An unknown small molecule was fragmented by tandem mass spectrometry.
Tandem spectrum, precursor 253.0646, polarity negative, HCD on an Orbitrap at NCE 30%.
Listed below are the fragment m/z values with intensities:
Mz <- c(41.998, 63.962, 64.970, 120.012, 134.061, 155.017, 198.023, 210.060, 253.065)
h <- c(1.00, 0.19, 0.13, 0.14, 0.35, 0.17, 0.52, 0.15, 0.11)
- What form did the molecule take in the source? [M-H]-
- MONOISOTOPIC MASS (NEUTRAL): 254.0725
- Precursor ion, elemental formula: C11H13N2O3S-
- Assigned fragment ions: 210.060 C10H12NO2S-, 198.023 C8H8NO3S-, 155.017 C7H7O2S-, 134.061 C8H8NO-, 120.012 C3H6NO2S-, 64.970 HO2S-, 63.962 O2S-, 41.998 CNO-
- Can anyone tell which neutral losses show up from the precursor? CHNO (isocyanic acid) to 210.060
- Elemental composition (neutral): C11H14N2O3S
- Groups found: amide, sulfonamide, benzene ring
- Any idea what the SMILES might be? Cc1ccc(S(=O)(=O)NC2CC2)cc1C(N)=O
